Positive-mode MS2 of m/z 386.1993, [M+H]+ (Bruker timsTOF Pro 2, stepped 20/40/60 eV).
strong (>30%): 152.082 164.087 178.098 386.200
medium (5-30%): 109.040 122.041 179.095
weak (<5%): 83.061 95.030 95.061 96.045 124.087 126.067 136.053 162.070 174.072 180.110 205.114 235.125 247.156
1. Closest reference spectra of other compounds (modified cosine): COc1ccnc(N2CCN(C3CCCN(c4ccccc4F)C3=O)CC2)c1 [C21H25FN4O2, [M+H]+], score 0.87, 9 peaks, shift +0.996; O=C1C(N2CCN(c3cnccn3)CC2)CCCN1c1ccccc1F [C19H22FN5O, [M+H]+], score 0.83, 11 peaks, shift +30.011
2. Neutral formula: C20H24FN5O2
3. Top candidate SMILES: COc1ccnc(N2CCN(C3CCCN(c4cccc(F)c4)C3=O)CC2)n1
4. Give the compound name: 1-(3-fluorophenyl)-3-[4-(4-methoxypyrimidin-2-yl)piperazin-1-yl]piperidin-2-one
